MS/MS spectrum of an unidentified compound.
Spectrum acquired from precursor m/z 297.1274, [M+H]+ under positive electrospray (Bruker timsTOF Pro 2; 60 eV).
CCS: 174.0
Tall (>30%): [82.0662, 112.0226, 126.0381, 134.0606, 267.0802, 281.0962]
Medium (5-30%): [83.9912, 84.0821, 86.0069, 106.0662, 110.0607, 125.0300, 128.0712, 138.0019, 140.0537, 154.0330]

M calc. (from [M+H]+): 297.1274 - 1.0073 = 296.1201 Da
For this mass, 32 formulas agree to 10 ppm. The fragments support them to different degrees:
C11H21FN2O4S -1.6 ppm, 82%
C14H20N2O3S +2.2 ppm, 100%
C9H21ClN6OS +5.1 ppm, 82%
C8H21N6O2PS +5.7 ppm, 88%
The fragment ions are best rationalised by C14H20N2O3S (delta +2.2 ppm, RDBE 6).
Main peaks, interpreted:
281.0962 C13H17N2O3S+, loss of CH4
267.0802 C12H15N2O3S+, loss of C2H6
126.0381 C6H8NS+, loss of C8H13NO3
110.0607 C6H8NO+, loss of C8H13NO2S
86.0069 C3H4NS+, loss of C11H17NO3
84.0821 C5H10N+, loss of C9H11NO3S; tetrahydropyridinium (piperidine type)
82.0662 C5H8N+, loss of C9H13NO3S
Assign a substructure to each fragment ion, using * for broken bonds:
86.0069 *c1cnc(*)s1
84.0821 *C1CCN(*)CC1
82.0662 *C1CCN(*)CC1
Answer: 1-(2-tert-butyl-1,3-thiazole-5-carbonyl)piperidine-4-carboxylic acid; C14H20N2O3S; CC(C)(C)c1ncc(C(=O)N2CCC(C(=O)O)CC2)s1
